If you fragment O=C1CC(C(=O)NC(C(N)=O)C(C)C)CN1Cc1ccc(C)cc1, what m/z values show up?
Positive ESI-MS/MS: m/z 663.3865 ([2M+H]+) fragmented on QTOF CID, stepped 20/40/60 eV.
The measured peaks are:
+++ (over 30%) at m/z 105.0702 [C8H9+], 287.1756 [C17H23N2O2+], 315.1712 [C18H23N2O3+], 332.1972 [C18H26N3O3+].
+ (up to 5%) at m/z 195.1130 [C10H15N2O2+].
CCS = 257.4
